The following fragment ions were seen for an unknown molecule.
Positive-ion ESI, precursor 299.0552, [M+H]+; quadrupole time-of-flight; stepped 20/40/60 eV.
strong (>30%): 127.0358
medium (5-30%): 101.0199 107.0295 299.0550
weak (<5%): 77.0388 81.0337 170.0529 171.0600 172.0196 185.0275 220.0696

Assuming [M+H]+, what neutral mass results? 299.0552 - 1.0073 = 298.0479 Da.
Accurate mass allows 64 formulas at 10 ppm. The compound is C14H12F2O3S (+1.3 ppm, 8 rings plus double bonds).
Reading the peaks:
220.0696 C13H10F2O+, loss of CH3O2S
127.0358 C7H5F2+, loss of C7H8O3S
107.0295 C7H4F+, loss of C7H9FO3S
Fragment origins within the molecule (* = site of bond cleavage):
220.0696 *c1ccc(OCc2cccc(F)c2F)cc1
127.0358 *Cc1cccc(F)c1F
ID: CS(=O)(=O)c1ccc(OCc2cccc(F)c2F)cc1  FORMULA: C14H12F2O3S
